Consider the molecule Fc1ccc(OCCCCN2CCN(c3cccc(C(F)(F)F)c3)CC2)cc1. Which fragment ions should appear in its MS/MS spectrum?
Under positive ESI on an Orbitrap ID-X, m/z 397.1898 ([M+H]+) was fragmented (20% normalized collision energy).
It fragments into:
{125.0397 Th / 0.04, 167.0868 Th / 0.10, 285.1576 Th / 0.02, 397.1898 Th / 1.00}
